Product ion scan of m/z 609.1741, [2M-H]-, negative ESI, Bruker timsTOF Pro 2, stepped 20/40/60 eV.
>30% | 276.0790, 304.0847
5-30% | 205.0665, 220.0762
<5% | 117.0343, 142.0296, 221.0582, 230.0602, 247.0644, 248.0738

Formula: C16H11N5O2
Fragments: 304.0847 C16H10N5O2-; 220.0762 C15H10NO-
Smiles: O=C(Nc1cccc(-c2nn[nH]n2)c1)c1cc2ccccc2o1
